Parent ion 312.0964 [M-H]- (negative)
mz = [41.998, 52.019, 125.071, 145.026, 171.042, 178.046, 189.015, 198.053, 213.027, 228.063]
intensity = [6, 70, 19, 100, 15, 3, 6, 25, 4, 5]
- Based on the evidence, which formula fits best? C14H14F3N3O2
- Main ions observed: 145.026 C7H4F3-; 41.998 CNO-
- RDBE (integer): 8
- Which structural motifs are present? benzene ring, pyrimidine, trifluoromethyl
- Structure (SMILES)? Cn1c(NCc2cccc(C(F)(F)F)c2)cc(=O)n(C)c1=O
- Instrument: Orbitrap ID-X
- Which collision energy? 60% (normalized)
